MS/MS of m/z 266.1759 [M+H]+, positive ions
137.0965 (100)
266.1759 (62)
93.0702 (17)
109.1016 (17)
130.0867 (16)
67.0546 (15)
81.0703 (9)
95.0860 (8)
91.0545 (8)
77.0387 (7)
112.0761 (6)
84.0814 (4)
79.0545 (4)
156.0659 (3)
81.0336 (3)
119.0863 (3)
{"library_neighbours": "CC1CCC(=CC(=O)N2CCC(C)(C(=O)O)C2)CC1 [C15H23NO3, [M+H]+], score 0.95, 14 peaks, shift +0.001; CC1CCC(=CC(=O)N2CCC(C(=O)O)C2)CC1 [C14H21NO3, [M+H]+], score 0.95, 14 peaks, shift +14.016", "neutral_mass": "265.1678", "candidate_formulas": "C15H23NO3 (+3.1 ppm), C13H25F2NS (+3.9 ppm), C9H24N5O2P (+7.0 ppm); 9 CHNOPSFCl formulas within 10 ppm", "formula": "C15H23NO3", "rdbe": "5", "groups": "carboxylic acid; amide; piperidine", "smiles": "CC1CCC(=CC(=O)N2CCC(C(=O)O)CC2)CC1", "instrument": "Bruker timsTOF Pro 2", "collision_energy": "stepped 20/40/60 eV", "ccs": "166.2"}
